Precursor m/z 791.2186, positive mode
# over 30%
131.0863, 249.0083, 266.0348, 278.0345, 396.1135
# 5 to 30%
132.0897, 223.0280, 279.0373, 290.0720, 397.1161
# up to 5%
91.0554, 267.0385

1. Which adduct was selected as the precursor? [2M+H]+
2. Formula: C19H17N5O3S
3. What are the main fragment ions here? 278.0345 C10H8N5O3S+; 131.0863 C10H11+; 91.0554 C7H7+
4. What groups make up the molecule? amide; sulfonamide; benzene ring; pyrrolidine
5. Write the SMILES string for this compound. O=C(c1nc2n(n1)-c1ccccc1S(=O)(=O)N2)N1CCCC1c1ccccc1
6. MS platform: Bruker timsTOF Pro 2
7. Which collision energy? 60 eV
8. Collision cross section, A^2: 263.2
